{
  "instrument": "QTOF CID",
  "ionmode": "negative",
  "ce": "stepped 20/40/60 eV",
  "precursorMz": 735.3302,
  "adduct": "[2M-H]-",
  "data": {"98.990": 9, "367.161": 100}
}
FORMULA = C20H24N4OS
SMILES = O=C(c1ccc(CSc2nnc[nH]2)cc1)N1CC2CC3CC(C2)CC1C3
NAME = 4-{4-[(4H-1,2,4-triazol-3-ylsulfanyl)methyl]benzoyl}-4-azatricyclo[4.3.1.1,3,8]undecane
